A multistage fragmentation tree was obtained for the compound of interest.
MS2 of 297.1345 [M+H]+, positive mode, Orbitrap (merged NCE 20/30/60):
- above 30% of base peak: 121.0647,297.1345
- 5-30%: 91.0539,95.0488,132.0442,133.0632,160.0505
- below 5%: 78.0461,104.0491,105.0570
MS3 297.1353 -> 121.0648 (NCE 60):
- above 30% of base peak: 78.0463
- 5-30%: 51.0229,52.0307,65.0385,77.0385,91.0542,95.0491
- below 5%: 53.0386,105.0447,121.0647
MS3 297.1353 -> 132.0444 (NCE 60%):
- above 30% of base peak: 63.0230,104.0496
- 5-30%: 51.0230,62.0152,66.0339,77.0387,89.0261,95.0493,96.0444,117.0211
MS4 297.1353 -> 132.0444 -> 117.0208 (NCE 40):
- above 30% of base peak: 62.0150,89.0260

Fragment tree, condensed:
C16H17N4O2+ -(C8H8N4O)-> C8H9O+
C16H17N4O2+ -(C8H11N3O)-> C8H6NO+ -(CH3)-> C7H3NO+
Composition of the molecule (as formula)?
C16H16N4O2
Elucidated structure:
COc1ccc(CNC(=O)c2ccc3c(c2)nnn3C)cc1
Compound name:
N-[(4-METHOXYPHENYL)METHYL]-1-METHYL-1H-1,2,3-BENZOTRIAZOLE-5-CARBOXAMIDE
